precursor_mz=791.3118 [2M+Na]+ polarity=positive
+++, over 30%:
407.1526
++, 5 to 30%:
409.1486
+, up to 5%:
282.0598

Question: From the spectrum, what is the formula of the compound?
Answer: C20H24N4O2S
Question: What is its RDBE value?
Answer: 11
Question: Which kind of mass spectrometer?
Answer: Bruker timsTOF Pro 2
Question: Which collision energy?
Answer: stepped 20/40/60 eV
Question: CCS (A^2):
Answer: 269.8
